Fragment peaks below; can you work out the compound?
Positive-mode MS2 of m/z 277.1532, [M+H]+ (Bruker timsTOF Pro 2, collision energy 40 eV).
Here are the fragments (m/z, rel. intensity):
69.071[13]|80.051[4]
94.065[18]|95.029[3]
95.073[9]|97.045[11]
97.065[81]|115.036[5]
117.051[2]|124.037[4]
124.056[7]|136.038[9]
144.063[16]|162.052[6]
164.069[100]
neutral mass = 276.1449
precursor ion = C13H20F3N2O+
fragments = 164.069 C7H9F3N+, 162.052 C7H7F3N+, 136.038 C5H5F3N+, 124.056 C7H7FN+, 97.065 C6H9O+, 95.073 C6H9N+, 94.065 C6H8N+, 69.071 C5H9+
formula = C13H19F3N2O
rdbe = 4
groups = amide; secondary amine; piperidine; pyrrolidine; trifluoromethyl
smiles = CCC1(C(=O)NCC23CNCC2(C(F)(F)F)C3)CC1
